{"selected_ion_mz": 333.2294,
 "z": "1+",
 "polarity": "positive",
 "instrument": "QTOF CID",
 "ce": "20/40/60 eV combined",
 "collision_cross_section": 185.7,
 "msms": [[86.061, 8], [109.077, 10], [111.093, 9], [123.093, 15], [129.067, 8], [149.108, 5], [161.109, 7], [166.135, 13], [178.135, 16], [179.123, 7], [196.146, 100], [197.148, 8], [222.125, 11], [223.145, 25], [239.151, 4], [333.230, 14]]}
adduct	[M+H]+
formula	C18H28N4O2
smiles	Cc1nn(C)c(C)c1C1OCCC1NC(=O)NCC1(C2CC2)CC1
